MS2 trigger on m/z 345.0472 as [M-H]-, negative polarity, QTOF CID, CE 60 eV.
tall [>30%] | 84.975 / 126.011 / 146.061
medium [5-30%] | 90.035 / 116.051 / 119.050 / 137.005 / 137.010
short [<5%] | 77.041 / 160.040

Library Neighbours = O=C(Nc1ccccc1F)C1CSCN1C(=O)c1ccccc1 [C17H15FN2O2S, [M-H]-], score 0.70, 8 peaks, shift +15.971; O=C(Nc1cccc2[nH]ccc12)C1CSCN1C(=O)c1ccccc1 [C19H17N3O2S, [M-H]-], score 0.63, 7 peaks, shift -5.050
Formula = C17H15ClN2O2S
Precursor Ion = C17H14ClN2O2S-
Groups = amide; thioether; benzene ring; aryl chloride
Smiles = O=C(Nc1ccccc1Cl)C1CSCN1C(=O)c1ccccc1
